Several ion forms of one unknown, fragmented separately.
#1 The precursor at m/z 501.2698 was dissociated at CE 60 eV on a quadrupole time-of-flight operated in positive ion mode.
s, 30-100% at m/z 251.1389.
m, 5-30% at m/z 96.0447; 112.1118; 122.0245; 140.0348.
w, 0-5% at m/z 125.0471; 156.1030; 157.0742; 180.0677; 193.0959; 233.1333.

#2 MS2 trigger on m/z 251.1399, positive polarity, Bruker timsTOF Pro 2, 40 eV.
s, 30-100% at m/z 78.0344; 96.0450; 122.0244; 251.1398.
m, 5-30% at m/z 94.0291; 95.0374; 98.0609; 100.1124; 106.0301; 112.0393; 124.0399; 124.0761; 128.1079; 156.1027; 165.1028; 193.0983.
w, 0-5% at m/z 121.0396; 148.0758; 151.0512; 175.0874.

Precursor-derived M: 250.1313 from 501.2698 as [2M+H]+; 250.1326 from 251.1399 as [M+H]+.
Top-ranked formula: C13H18N2O3
Major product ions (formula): from the [2M+H]+ precursor, 251.1389 C13H19N2O3+, 193.0959 C10H13N2O2+, 122.0245 C6H4NO2+, 112.1118 C7H14N+, 96.0447 C5H6NO+
Q: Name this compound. 4-[(5S)-2,2,5-trimethylmorpholine-4-carbonyl]-1,2-dihydropyridin-2-one
What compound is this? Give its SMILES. CC1COC(C)(C)CN1C(=O)c1cc[nH]c(=O)c1
